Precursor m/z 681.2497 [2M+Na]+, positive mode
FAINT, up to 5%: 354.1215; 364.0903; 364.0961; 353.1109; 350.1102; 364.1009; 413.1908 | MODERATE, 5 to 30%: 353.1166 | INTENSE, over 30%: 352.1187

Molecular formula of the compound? C16H16FN5O2. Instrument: Bruker timsTOF Pro 2. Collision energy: 20 eV.
